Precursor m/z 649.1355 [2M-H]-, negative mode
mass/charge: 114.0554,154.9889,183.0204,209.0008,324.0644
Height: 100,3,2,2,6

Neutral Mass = 325.0717
Formula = C15H16ClNO5
Fragments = 324.0644 C15H15ClNO5-, 114.0554 C5H8NO2-
Groups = carboxylic acid, amide, benzene ring, pyrrolidine, aryl chloride
Smiles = C(C(=O)N1CCC(C(=O)O)C1)c1cc(Cl)c2c(c1)OCCO2
Instrument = Bruker timsTOF Pro 2
Collision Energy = 60 eV
Ccs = 231.0
